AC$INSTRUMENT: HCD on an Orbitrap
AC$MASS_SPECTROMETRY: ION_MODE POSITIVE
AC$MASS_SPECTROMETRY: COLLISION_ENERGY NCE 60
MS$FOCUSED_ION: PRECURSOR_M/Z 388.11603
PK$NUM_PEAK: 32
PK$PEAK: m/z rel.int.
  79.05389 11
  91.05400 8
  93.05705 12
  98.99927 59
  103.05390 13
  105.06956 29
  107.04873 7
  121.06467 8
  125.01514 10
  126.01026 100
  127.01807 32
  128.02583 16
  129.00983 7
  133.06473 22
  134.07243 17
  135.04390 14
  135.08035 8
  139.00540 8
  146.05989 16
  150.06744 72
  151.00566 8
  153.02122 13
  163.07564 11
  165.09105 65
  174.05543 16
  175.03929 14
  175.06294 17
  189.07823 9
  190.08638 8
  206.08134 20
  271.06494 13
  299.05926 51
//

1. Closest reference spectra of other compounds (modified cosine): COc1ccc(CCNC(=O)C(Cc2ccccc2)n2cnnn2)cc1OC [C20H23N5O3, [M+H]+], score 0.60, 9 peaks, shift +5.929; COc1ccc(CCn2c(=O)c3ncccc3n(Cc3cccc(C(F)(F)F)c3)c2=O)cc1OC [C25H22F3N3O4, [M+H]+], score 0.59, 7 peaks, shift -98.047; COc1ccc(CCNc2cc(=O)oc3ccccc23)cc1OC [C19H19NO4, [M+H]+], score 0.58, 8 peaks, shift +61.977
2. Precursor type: [M+H]+
3. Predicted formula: C18H18ClN5O3
4. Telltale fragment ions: 125.01514 = chlorobenzyl; 91.05400 = benzyl/tropylium
5. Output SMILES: COc1ccc(CCNC(=O)c2nnn(-c3ccc(Cl)cc3)n2)cc1OC
